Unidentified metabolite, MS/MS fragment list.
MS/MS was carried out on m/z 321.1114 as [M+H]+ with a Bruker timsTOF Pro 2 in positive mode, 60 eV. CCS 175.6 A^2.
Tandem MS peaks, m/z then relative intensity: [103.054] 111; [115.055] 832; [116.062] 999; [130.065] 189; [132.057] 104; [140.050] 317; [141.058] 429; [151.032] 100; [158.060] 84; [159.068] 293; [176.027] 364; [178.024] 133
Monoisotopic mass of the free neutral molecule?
320.1040
Formula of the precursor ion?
C15H18ClN4O2+
Interpreted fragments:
176.027 C10H7ClN+, 141.058 C10H7N+, 140.050 C10H6N+, 116.062 C9H8+, 115.055 C9H7+
Formula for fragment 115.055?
C9H7+
Loss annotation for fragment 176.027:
C5H11N3O2
Anyone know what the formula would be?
C15H17ClN4O2
What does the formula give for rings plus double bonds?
9
Groups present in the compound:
urea, benzene ring, aryl chloride
Structural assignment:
Cc1noc(CCNC(=O)N2CCc3c(Cl)cccc3C2)n1
Proper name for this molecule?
5-chloro-N-[2-(3-methyl-1,2,4-oxadiazol-5-yl)ethyl]-1,2,3,4-tetrahydroisoquinoline-2-carboxamide
